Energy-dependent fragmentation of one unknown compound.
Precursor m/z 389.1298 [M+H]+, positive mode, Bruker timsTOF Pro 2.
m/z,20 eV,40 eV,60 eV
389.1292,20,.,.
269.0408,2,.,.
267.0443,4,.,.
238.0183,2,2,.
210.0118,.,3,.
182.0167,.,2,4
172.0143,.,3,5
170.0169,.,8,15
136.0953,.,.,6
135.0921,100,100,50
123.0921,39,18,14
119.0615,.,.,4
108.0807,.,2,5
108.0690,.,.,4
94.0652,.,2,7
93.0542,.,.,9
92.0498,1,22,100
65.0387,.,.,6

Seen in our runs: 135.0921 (C8H11N2+) tops the low-energy scan, 92.0498 (C6H6N+) tops the high-energy scan.
1. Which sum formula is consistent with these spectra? C18H18ClFN6O
2. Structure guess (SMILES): Cc1c(C(=O)NCc2cccnc2N(C)C)nnn1-c1ccc(Cl)cc1F
3. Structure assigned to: 1-(4-chloro-2-fluorophenyl)-N-{[2-(dimethylamino)pyridin-3-yl]methyl}-5-methyl-1H-1,2,3-triazole-4-carboxamide
